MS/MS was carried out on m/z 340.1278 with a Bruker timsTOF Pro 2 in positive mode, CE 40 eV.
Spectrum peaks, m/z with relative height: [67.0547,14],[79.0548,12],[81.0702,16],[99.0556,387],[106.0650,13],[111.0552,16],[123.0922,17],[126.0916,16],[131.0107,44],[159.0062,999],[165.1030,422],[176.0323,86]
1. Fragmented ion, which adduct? [M+H]+
2. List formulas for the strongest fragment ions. 176.0323 C7H5F3NO+, 159.0062 C7H2F3O+, 99.0556 C4H7N2O+
3. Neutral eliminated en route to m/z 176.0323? C9H12N2O
4. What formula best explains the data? C16H16F3N3O2
5. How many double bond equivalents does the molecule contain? 9
6. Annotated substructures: amide, benzene ring, aryl fluoride
7. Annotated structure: Cc1nnc(CC2CCC(NC(=O)c3ccc(F)c(F)c3F)C2)o1
